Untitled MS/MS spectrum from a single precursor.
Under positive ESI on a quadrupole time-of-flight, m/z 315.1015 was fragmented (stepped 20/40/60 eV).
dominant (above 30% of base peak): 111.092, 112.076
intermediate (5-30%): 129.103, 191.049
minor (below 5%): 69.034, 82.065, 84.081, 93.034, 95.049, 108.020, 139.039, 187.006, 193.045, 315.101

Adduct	[M+H]+
Formula	C13H18N2O5S
Name	2-hydroxy-6-methoxy-N-[2-(2-oxopyrrolidin-1-yl)ethyl]benzene-1-sulfonamide
Smiles	COc1cccc(O)c1S(=O)(=O)NCCN1CCCC1=O
